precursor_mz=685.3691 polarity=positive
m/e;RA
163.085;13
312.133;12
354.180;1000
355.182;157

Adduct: [2M+Na]+
Formula: C18H25N3O3
Precursor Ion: C36H50N6NaO6+
Fragments: 354.180 C18H25N3NaO3+
Groups: methoxy, urea, benzene ring
Smiles: COc1ccc(C)cc1C(C)NC(=O)NCc1cc(C(C)C)no1
Instrument: Bruker timsTOF Pro 2
Collision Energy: 20/40/60 eV combined
Ccs: 252.4
